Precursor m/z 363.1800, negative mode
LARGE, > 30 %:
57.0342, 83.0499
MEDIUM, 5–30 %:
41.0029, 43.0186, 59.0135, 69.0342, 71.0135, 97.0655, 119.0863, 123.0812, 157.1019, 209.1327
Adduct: [M-H]-
Formula: C20H28O6
Diagnostic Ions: 59.0135 = acetate or sugar cross-ring ion
Class: Lipids and lipid-like molecules / Prenol lipids
Np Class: Terpenoids; Diterpenoids; Norlabdane diterpenoids
Smiles: OC1CCC2(C)C(C=CC(=CC(=O)O)C(=O)O)C(=C)CCC2C1(C)CO
Name: Andrographic acid
Reported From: Andrographis paniculata
Instrument: Orbitrap ID-X
Collision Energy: 60% (normalized)
